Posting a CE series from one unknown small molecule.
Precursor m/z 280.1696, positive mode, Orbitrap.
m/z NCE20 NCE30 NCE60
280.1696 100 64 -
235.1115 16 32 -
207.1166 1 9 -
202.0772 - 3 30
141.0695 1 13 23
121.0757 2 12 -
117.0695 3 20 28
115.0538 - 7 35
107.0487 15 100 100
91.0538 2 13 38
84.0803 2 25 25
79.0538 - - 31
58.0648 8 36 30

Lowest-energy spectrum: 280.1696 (C19H22NO+) on top. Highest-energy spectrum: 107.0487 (C7H7O+) on top.
ADDUCT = [M+H]+
FRAGMENTS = 235.1115 C17H15O+, 202.0772 C16H10+, 141.0695 C11H9+, 117.0695 C9H9+, 115.0538 C9H7+, 107.0487 C7H7O+, 91.0538 C7H7+, 84.0803 C5H10N+
FORMULA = C19H21NO
CLASS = Benzoxepines / Dibenzoxepines
SMILES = C(CC=C1c2ccccc2COc2ccccc21)N(C)C
NAME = doxepin
